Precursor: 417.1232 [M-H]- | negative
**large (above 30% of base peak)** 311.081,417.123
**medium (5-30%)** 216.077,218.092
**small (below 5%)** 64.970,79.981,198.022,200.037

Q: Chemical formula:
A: C19H22N4O5S
Q: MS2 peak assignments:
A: 311.081 C12H15N4O4S-, 218.092 C11H12N3O2-, 198.022 C8H8NO3S-, 79.981 H2NO2S-
Q: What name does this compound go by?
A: 5-(4-{[(2-METHOXYPHENYL)METHYL]SULFAMOYL}-5-METHYLFURAN-2-YL)-N,N-DIMETHYL-1H-PYRAZOLE-4-CARBOXAMIDE
Q: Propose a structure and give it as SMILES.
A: c1(-c2cc(S(=O)(=O)NCc3ccccc3OC)c(C)o2)[nH]ncc1C(=O)N(C)C
Q: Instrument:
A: Orbitrap ID-X
Q: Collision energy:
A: NCE 20
